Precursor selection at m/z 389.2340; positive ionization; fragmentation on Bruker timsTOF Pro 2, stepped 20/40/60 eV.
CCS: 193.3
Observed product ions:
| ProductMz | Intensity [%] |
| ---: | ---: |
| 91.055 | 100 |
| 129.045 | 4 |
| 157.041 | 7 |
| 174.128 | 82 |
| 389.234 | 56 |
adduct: [M+H]+
neutral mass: 388.2263
precursor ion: C24H29N4O+
fragments: 174.128 C12H16N+; 157.041 C9H5N2O+; 129.045 C8H5N2+; 91.055 C7H7+
formula: C24H28N4O
rdbe: 13
groups: amide, tertiary amine, benzene ring, piperidine
smiles: CCCN(C(=O)c1cccc2nccnc12)C1CCN(Cc2ccccc2)CC1
